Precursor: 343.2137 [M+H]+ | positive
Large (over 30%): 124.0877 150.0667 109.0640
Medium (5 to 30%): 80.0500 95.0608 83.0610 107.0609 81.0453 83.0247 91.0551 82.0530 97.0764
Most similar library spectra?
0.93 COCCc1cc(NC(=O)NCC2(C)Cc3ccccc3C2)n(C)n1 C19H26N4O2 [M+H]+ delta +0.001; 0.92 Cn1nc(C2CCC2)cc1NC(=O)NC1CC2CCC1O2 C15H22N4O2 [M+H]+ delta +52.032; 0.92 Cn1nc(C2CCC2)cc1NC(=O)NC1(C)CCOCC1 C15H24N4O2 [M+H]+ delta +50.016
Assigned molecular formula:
C19H26N4O2
Predicted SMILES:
COCCc1cc(NC(=O)NCC2CC(c3ccccc3)C2)n(C)n1
Instrument:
Bruker timsTOF Pro 2
Collision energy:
60 eV
Collision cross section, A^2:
184.8
